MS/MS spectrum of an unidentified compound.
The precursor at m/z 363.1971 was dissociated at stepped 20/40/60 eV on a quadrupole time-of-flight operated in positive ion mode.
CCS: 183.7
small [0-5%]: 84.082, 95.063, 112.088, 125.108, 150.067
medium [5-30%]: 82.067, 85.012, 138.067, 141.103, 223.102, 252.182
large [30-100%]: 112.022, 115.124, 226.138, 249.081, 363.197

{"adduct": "[M+H]+", "formula": "C17H26N6OS", "smiles": "Cc1nn(C)cc1NC(=O)N1CCC(CN(C)Cc2scnc2C)C1"}
